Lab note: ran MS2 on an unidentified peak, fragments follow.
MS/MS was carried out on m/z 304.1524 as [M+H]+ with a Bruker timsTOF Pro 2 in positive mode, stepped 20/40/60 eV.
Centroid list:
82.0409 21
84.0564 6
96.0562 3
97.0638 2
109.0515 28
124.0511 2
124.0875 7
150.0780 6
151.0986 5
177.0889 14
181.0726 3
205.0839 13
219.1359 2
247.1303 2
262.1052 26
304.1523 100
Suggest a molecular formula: C13H17N7O2
Which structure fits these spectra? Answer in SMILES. CCCn1ncnc1Cn1cnc2c1c(=O)n(C)c(=O)n2C
